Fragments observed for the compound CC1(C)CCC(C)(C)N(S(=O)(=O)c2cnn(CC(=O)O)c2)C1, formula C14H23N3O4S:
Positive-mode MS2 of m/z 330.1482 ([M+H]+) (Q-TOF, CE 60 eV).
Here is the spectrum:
# dominant, above 30% of base peak
188.9972 [C5H5N2O4S+], 160.0175 [C4H6N3O2S+], 126.1284 [C8H16N+], 86.0238, 81.0451 [C4H5N2+], 69.0701 [C5H9+]
# intermediate, 5-30%
145.0057 [C4H5N2O2S+], 130.9913 [C3H3N2O2S+], 98.0964 [C6H12N+], 83.0853 [C6H11+], 80.0367 [C4H4N2+], 79.0541 [C6H7+]
CCS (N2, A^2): 169.5
